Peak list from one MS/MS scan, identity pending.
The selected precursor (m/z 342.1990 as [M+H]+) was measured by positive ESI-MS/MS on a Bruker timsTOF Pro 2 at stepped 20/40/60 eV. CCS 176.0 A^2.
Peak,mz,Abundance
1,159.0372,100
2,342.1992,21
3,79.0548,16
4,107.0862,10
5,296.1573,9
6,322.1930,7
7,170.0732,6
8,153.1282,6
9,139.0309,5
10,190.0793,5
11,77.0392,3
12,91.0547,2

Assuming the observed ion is [M+H]+, M is 342.1990 - 1.0073 = 341.1917 Da.
Formula: C17H25F2N3O2, +0.7 ppm, RDBE 6 (one of 31 candidates at 10 ppm).
So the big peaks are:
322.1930 C17H25FN3O2+, loss of hydrogen fluoride (FH)
296.1573 C15H20F2N3O+, loss of ethanol (C2H6O)
190.0793 C7H10F2N3O+, loss of C10H16O
159.0372 C6H5F2N2O+, loss of C11H21NO
153.1282 C10H17O+, loss of C7H9F2N3O
Pieces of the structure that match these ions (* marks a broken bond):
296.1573 *C1CC(N(C)C(=O)c2cnn(C)c2C(F)F)C12CCCC2
190.0793 *N(C)C(=O)c1cnn(C)c1C(F)F
159.0372 *C(=O)c1cnn(C)c1C(F)F
153.1282 *C1CC(OCC)C12CCCC2
Answer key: 5-(difluoromethyl)-N-{3-ethoxyspiro[3.4]octan-1-yl}-N,1-dimethyl-1H-pyrazole-4-carboxamide (C17H25F2N3O2); SMILES CCOC1CC(N(C)C(=O)c2cnn(C)c2C(F)F)C12CCCC2
